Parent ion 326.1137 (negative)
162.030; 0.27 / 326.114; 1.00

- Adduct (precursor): [M-H]-
- Candidate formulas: C12H18ClN7O2 (-0.2 ppm), C14H21ClF3NO2 (-1.0 ppm), C17H17N3O4 (-2.8 ppm); 25 CHNOPSFCl formulas within 5 ppm
- What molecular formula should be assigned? C17H17N3O4
- Unsaturation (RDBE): 11
- Best-matching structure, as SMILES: COc1ccc(CCn2c(=O)[nH]c3cccnc3c2=O)cc1OC
- MS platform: Orbitrap ID-X
- Collision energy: 20% (normalized)
